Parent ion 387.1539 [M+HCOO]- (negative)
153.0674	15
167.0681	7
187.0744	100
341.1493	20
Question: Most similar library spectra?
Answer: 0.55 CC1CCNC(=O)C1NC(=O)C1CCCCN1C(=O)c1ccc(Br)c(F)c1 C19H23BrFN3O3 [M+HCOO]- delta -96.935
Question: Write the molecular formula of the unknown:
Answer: C17H21F3N2O2
Question: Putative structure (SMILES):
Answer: c1c(C(F)(F)F)cccc1C(C)(C)CNC(=O)CNC(=O)C1CC1
Question: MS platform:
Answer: Bruker timsTOF Pro 2
Question: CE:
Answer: 40 eV
Question: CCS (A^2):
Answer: 188.5
